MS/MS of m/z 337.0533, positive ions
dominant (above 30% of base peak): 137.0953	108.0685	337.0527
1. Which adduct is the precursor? [M+H]+
2. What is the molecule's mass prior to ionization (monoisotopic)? 336.0448
3. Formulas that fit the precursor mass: C17H6F2N4O2 (+0.4 ppm), C12H9F5N4S (-2.3 ppm), C14H13ClN4O2S (+3.7 ppm), C11H23Cl2O3PS (-6.6 ppm); 119 CHNOPSFCl formulas within 10 ppm
4. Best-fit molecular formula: C14H13ClN4O2S
5. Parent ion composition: C14H14ClN4O2S+
6. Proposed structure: n1cccc(NS(=O)(=O)c2ccc(C#N)cc2Cl)c1N(C)C
7. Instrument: Bruker timsTOF Pro 2
8. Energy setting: 20 eV
